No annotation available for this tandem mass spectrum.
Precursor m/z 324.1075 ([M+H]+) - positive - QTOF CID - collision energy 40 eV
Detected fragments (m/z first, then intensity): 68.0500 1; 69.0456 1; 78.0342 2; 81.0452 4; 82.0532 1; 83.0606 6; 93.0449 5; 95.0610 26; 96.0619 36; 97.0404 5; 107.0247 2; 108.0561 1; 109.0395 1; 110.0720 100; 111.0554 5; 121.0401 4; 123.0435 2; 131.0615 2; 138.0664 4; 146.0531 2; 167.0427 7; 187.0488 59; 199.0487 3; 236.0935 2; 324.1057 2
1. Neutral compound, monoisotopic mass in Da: 323.0994
2. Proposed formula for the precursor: C14H13F3N5O+
3. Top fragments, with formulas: 187.0488 C8H6F3N2+, 83.0606 C4H7N2+, 81.0452 C4H5N2+
4. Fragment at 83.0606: C4H7N2+
5. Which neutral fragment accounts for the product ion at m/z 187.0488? C6H7N3O
6. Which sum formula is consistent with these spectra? C14H12F3N5O
7. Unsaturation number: 10
8. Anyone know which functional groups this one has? amide; benzene ring; imidazole; pyrazole; trifluoromethyl
9. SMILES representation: Cn1cc(NC(=O)Cn2c(C(F)(F)F)nc3ccccc32)cn1
